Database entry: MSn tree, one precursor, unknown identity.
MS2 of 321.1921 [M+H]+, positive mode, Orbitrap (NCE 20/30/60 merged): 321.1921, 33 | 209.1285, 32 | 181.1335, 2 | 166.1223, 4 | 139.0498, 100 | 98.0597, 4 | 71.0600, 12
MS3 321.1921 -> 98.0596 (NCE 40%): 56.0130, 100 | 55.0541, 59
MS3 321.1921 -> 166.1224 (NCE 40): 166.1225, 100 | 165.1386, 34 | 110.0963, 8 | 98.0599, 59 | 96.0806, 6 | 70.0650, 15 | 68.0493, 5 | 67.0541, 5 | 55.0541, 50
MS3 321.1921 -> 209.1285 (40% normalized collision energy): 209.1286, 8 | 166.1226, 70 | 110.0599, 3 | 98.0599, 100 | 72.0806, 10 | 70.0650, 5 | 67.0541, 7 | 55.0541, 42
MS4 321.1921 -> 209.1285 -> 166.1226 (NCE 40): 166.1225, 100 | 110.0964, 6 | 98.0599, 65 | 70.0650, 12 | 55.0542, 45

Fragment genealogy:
C16H25N4O3+ -(C11H17N3O2)-> C5H8NO+
C16H25N4O3+ -(C6H9N3O2)-> C10H16NO+
C16H25N4O3+ -(C5H8N2O)-> C11H17N2O2+ -(CHNO)-> C10H16NO+
Q: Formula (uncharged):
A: C16H24N4O3
Q: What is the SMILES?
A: COc1nn(C)cc1C(=O)N1CCC(C(=O)N2CCCC2)CC1
